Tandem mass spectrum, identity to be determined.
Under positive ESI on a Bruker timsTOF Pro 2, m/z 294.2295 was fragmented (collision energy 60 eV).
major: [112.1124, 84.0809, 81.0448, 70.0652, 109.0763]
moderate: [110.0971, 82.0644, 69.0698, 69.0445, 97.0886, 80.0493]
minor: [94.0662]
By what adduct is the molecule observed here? [M+H]+
State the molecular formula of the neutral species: C15H27N5O
Candidate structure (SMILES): C(=O)(CNC(C)Cn1cccn1)NC1CCN(CC)CC1
Identified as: N-(1-ethylpiperidin-4-yl)-2-{[1-(1H-pyrazol-1-yl)propan-2-yl]amino}acetamide
